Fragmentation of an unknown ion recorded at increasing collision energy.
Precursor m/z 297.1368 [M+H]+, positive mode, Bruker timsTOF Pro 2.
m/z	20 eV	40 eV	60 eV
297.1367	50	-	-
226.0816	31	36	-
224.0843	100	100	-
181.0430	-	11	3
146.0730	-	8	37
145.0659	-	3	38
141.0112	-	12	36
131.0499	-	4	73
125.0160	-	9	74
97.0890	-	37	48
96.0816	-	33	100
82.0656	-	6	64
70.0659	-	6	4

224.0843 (C12H15ClNO+) dominates at low energy and 96.0816 (C6H10N+) at high energy.
- What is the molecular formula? C15H21ClN2O2
- Write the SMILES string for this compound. CNC(=O)CCN1CCC(Oc2ccccc2Cl)CC1
